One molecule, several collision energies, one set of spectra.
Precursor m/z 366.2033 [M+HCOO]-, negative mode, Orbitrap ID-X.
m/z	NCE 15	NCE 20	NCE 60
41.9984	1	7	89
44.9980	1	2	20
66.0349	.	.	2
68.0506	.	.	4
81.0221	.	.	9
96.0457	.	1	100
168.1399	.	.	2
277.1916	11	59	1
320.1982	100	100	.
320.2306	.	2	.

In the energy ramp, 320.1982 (C17H26N3O3-) starts as the base peak and 96.0457 (C5H6NO-) ends as it.
Identify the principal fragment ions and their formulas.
320.1982 C17H26N3O3-; 96.0457 C5H6NO-; 41.9984 CNO-
Formula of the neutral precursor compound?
C17H27N3O3
Structure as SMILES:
CCn1cc(CNC(=O)CCCC2CCCCC2)c(=O)[nH]c1=O
What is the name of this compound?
4-cyclohexyl-N-[(1-ethyl-2,4-dioxo-1,2,3,4-tetrahydropyrimidin-5-yl)methyl]butanamide
